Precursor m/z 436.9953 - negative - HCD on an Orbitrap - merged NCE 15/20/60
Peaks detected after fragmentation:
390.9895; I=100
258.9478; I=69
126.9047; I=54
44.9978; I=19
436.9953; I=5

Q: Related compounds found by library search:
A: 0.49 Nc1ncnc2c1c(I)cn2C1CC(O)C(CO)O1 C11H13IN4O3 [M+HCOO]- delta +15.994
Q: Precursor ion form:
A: [M+HCOO]-
Q: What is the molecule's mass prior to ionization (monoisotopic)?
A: 391.9982
Q: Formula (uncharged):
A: C11H13IN4O4
Q: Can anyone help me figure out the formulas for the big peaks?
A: 390.9895 C11H12IN4O4-; 126.9047 I-
Q: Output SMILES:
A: Nc1ncnc2c1c(I)cn2C1OC(CO)C(O)C1O
Q: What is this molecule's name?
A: 5-Iodotubercidin
